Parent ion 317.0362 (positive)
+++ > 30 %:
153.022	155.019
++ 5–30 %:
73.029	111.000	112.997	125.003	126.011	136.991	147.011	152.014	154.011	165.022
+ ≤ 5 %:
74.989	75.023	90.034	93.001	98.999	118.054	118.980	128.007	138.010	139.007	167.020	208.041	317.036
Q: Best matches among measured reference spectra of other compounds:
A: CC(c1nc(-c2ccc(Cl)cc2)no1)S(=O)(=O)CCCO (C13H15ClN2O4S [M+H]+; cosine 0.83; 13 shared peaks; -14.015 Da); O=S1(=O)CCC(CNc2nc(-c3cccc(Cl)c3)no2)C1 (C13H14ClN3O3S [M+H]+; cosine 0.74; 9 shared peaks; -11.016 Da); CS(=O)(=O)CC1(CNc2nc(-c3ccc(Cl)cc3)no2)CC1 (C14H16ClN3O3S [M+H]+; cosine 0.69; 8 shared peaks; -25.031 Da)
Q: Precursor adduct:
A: [M+H]+
Q: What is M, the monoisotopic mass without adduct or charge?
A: 316.0285
Q: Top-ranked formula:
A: C12H13ClN2O4S
Q: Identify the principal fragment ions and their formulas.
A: 152.014 C10H2NO+, 118.980 C3H3O3S+, 111.000 C6H4Cl+
Q: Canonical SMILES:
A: CC(c1nc(-c2ccc(Cl)cc2)no1)S(=O)(=O)CCO
Q: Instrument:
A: Bruker timsTOF Pro 2
Q: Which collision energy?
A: 20/40/60 eV combined
Q: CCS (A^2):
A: 167.9
